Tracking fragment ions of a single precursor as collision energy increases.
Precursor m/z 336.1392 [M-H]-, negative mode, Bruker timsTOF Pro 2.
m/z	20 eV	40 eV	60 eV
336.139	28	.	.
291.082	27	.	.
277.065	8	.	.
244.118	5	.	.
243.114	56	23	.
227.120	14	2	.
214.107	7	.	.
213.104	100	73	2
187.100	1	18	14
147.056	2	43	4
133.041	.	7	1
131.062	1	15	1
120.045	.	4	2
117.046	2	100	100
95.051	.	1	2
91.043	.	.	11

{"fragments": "291.082 C14H15N2O3S-, 187.100 C12H13NO-, 91.043 C6H5N-", "formula": "C16H23N3O3S", "name": "N-[(dimethylamino)(methyl)oxo-lambda6-sulfanylidene]-4-[(1S)-2,2-dimethylcyclopropaneamido]benzamide", "smiles": "c1cc(NC(=O)C2CC2(C)C)ccc1C(=O)N=S(C)(=O)N(C)C"}
